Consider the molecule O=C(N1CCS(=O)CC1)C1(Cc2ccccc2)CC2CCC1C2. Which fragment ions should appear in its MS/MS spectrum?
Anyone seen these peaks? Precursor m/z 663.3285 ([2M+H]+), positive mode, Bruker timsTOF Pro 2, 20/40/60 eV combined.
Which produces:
w, 0-5%: 143.085 120.046 | m, 5-30%: 213.129 [C15H17O+] 81.070 [C6H9+] | s, 30-100%: 332.168 [C19H26NO2S+] 185.133 [C14H17+]
